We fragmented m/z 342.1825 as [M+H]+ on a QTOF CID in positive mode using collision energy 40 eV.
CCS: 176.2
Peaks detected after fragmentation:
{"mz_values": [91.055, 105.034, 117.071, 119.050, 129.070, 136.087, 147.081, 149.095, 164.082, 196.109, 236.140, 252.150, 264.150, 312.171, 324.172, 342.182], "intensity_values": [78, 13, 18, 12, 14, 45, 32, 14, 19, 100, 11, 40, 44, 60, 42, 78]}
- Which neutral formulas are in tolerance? C19H23N3O3 (+3.8 ppm), C16H25ClFN5 (-8.9 ppm), C12H28FN5OS2 (+9.7 ppm); 40 CHNOPSFCl formulas within 10 ppm
- Formula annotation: C19H23N3O3
- Mass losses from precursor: CH2O (formaldehyde) to 312.171
- Which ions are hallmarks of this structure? 91.055 = benzyl/tropylium
- Degrees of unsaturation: 10
- Key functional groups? ester, methoxy, benzene ring
- Propose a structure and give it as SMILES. COC(=O)C1CCc2nnc(C3OCCC3c3ccccc3)n2CC1
